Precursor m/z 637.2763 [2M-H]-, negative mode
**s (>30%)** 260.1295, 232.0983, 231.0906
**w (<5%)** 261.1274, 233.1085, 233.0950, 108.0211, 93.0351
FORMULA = C17H21NO5
FRAGMENTS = 260.1295 C15H18NO3-; 232.0983 C13H14NO3-
GROUPS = carboxylic acid, amide, benzene ring
SMILES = C=C1CCN(C(=O)c2ccc(OCC(=O)O)c(OCC)c2)CC1
INSTRUMENT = Bruker timsTOF Pro 2
COLLISION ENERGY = 60 eV
CCS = 245.8
